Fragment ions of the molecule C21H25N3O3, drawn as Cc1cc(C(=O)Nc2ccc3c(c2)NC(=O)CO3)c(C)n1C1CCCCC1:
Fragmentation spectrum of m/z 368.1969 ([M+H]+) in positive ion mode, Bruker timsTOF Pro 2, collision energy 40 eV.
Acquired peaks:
83.0857 (55), 96.0809 (525), 122.0605 (999), 178.1598 (275), 204.1391 (894)
